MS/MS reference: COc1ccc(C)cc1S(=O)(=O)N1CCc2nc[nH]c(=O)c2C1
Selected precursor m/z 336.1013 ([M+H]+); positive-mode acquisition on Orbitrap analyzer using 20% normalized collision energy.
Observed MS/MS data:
30-100%: 336.101 [C15H18N3O4S+] 123.055 [C6H7N2O+] 150.066 [C7H8N3O+] 203.037 185.026 [C8H9O3S+]. 5-30%: 135.055 [C7H7N2O+] 93.070 [C7H9+] 126.055 197.974 137.060. 0-5%: 214.053 [C9H12NO3S+] 135.080.
